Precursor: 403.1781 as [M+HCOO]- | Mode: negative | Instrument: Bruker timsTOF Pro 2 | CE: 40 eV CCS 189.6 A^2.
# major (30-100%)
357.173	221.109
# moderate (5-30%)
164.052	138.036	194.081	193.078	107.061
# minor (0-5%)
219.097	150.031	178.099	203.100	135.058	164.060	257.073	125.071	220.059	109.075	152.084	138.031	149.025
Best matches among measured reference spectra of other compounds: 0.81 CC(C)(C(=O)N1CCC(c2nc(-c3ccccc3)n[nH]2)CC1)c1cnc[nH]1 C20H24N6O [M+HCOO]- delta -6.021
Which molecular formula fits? C19H23FN4O2
Peak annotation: 357.173 C19H22FN4O2-, 221.109 C12H14FN2O-, 193.078 C10H10FN2O-, 164.052 C9H7FNO-, 138.036 C7H5FNO-
Name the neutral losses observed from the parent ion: CH2O2 (formic acid from the adduct) to 357.173
Anyone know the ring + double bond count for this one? 10
Which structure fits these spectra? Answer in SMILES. Cc1n[nH]c(C)c1CC(=O)N1CCCN(C(=O)c2ccc(F)cc2)CC1
Putative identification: 2-(3,5-dimethyl-1H-pyrazol-4-yl)-1-[4-(4-fluorobenzoyl)-1,4-diazepan-1-yl]ethan-1-one
